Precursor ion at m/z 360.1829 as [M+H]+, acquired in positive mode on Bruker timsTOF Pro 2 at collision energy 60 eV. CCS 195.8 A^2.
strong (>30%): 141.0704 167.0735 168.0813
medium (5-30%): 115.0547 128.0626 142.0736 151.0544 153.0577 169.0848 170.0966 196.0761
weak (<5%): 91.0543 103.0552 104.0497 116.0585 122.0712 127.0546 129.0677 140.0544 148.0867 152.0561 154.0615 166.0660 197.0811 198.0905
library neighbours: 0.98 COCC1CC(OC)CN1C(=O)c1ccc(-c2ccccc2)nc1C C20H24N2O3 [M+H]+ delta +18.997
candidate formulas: C21H21N5O (+2.8 ppm), C15H23F2N5O3 (-3.5 ppm), C20H25NO5 (+6.5 ppm); 49 CHNOPSFCl formulas within 10 ppm
formula: C21H21N5O
fragments: 168.0813 C12H10N+; 167.0735 C12H9N+; 153.0577 C11H7N+
groups: amide; benzene ring; pyridine; piperazine; pyrimidine
smiles: c1cccc(-c2ccc(C(=O)N3CCN(c4ncccn4)CC3)c(C)n2)c1
